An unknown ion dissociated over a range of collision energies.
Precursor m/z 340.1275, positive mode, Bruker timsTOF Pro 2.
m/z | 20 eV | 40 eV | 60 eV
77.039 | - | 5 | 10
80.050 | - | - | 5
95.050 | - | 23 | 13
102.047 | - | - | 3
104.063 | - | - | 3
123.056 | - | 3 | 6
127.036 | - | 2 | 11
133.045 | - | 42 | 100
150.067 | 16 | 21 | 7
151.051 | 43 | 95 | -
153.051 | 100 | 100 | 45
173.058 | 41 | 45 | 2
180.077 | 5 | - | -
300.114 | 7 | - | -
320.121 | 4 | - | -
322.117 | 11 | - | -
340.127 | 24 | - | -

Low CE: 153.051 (C9H7F2+) most intense. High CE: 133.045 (C9H6F+) most intense.
{"adduct": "[M+H]+", "fragments": "322.117 C16H15F3N3O+, 173.058 C9H8F3+, 153.051 C9H7F2+, 151.051 C7H7N2O2+, 150.067 C7H8N3O+, 133.045 C9H6F+, 127.036 C7H5F2+", "formula": "C16H16F3N3O2", "smiles": "c1(C)n[nH]c(=O)c(C(=O)NCCc2ccc(C(F)(F)F)cc2)c1C", "name": "5,6-dimethyl-3-oxo-N-{2-[4-(trifluoromethyl)phenyl]ethyl}-2,3-dihydropyridazine-4-carboxamide"}
